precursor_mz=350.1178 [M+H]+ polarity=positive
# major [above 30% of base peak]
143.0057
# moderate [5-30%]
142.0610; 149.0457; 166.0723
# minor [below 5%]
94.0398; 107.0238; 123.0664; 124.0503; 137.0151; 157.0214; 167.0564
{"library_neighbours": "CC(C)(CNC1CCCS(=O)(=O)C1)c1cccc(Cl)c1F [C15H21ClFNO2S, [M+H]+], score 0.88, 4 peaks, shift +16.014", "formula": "C16H17ClFN5O", "groups": "benzene ring, pyrazole, pyrimidine, aryl fluoride, aryl chloride", "smiles": "n1(C)ncc2c(=O)[nH]c(NC(c3ccc(Cl)cc3F)C(C)C)nc21", "instrument": "Orbitrap ID-X", "collision_energy": "60% (normalized)"}
